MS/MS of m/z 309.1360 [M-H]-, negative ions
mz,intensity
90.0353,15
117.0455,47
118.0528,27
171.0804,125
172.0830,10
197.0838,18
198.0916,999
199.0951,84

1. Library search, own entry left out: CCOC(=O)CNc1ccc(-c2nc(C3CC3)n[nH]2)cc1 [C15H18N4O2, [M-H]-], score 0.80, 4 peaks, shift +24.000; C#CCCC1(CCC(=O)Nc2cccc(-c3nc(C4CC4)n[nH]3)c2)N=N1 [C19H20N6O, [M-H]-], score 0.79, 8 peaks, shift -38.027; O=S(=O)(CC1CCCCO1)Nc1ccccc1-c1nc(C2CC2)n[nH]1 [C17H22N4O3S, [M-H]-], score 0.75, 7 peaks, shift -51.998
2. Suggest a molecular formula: C17H18N4O2
3. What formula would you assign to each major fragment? 171.0804 C12H11O-
4. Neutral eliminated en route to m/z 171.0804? C5H6N4O
5. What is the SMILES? OCc1ccc(CNc2cccc(-c3nc(C4CC4)n[nH]3)c2)o1
6. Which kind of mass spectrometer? Bruker timsTOF Pro 2
7. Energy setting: 40 eV
8. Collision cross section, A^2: 173.8
